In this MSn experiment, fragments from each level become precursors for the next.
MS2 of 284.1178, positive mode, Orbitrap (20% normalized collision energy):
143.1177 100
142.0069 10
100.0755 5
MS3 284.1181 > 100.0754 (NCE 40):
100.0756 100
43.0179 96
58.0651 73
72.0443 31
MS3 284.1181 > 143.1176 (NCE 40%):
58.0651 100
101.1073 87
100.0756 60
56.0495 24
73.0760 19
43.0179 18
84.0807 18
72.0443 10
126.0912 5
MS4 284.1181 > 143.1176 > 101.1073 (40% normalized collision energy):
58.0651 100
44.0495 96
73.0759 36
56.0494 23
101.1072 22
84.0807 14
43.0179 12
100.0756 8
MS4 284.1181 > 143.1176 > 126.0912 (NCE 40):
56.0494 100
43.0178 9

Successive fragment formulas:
C11H18N5O2S+ -(C6H8N4OS)-> C5H10NO+
C11H18N5O2S+ -(C4H3N3OS)-> C7H15N2O+ -(C2H2O)-> C5H13N2+
C11H18N5O2S+ -(C4H3N3OS)-> C7H15N2O+ -(H3N)-> C7H12NO+
{"adduct": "[M+H]+", "formula": "C11H17N5O2S", "smiles": "CC(=O)N1CCCN(C(=O)Nc2nnc(C)s2)CC1"}
